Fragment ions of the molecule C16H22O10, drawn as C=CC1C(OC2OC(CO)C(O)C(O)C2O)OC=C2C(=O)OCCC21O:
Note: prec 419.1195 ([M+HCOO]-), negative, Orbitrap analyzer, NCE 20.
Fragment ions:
211.0608 3
179.0560 100
161.0455 19
149.0608 5
149.0456 5
143.0350 13
141.0194 40
131.0349 6
119.0349 35
113.0244 15
101.0244 16
89.0243 71
87.0087 2
71.0137 14
59.0137 13
44.9980 17
